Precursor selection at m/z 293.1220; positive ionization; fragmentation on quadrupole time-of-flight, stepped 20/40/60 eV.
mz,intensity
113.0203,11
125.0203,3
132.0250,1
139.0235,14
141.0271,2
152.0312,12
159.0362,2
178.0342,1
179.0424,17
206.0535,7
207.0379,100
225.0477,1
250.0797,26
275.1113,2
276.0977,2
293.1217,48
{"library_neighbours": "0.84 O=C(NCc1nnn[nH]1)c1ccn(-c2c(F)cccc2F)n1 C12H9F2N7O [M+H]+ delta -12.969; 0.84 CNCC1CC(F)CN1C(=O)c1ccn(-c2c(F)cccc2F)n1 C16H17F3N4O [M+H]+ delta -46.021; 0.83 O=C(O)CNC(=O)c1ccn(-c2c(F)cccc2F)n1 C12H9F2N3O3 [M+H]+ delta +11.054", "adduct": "[M+H]+", "candidate_formulas": "C9H12N10O2 (+0.9 ppm), C14H14F2N4O (+4.0 ppm), C11H21ClN4OS (+7.7 ppm), C10H21N4O2PS (+8.4 ppm), C13H22ClFN2S (-9.9 ppm); 30 CHNOPSFCl formulas within 10 ppm", "formula": "C14H14F2N4O", "fragments": "250.0797 C12H10F2N3O+, 207.0379 C10H5F2N2O+, 179.0424 C9H5F2N2+", "smiles": "O=C(c1ccn(-c2c(F)cccc2F)n1)N1CCNCC1"}
